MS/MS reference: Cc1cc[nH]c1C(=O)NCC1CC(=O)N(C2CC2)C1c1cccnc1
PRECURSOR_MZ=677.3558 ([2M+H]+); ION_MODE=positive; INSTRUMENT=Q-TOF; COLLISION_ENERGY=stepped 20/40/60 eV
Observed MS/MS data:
strong (>30%): 339.1817
medium (5-30%): 108.0448 232.1456
weak (<5%): 203.1178 258.1244
CCS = 261.6
